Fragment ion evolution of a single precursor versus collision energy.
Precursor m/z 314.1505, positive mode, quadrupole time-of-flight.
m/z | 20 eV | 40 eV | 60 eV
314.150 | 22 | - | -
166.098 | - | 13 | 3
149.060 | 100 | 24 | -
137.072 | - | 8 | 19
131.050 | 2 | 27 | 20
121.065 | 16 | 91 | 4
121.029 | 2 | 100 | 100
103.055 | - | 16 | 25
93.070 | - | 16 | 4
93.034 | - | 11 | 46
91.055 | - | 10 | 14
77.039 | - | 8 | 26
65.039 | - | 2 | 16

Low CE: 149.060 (C9H9O2+) most intense. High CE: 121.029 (C7H5O2+) most intense.
Question: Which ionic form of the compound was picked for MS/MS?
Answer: [M+H]+
Question: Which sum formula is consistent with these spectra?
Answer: C17H19N3O3
Question: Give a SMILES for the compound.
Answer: CCOc1ccccc1C(=O)N1CCc2c(ncn(C)c2=O)C1
